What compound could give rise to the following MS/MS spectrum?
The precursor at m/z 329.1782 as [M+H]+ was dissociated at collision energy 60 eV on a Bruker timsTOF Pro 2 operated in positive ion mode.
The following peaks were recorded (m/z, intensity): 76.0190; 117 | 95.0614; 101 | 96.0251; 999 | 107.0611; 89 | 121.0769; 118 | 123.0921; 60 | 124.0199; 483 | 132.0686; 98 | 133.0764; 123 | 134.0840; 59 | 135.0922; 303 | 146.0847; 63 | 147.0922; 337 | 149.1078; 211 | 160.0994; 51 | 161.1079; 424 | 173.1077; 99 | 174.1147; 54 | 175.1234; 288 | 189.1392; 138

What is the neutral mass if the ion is [M+H]+? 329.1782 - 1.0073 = 328.1709 Da.
Of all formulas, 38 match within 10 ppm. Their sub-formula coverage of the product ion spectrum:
C15H22F2N4O2 -0.5 ppm, 100%
C16H26FN2O2P -2.0 ppm, 100%
C18H21FN4O +3.0 ppm, 100%
C13H24N6O2S +8.5 ppm, 100%
Although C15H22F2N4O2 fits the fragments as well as C18H21FN4O does, the formula is C18H21FN4O (+3.0 ppm, RDBE 10).
Key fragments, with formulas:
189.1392 C12H17N2+, loss of C6H5FN2O
175.1234 C11H15N2+, loss of C7H7FN2O
149.1078 C9H13N2+, loss of C9H9FN2O
147.0922 C9H11N2+, loss of C9H11FN2O
135.0922 C8H11N2+, loss of C10H11FN2O
124.0199 C6H3FNO+, loss of C12H19N3
96.0251 C5H3FN+, loss of C13H19N3O
Explained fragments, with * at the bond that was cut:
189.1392 *CCCC(C*)c1ncc2n1CCCC2
135.0922 *C(*)c1ncc2n1CCCC2
124.0199 *C(=O)c1cncc(F)c1
96.0251 *c1cncc(F)c1
The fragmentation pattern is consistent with O=C(c1cncc(F)c1)N1CCCC(c2ncc3n2CCCC3)C1, formula C18H21FN4O.
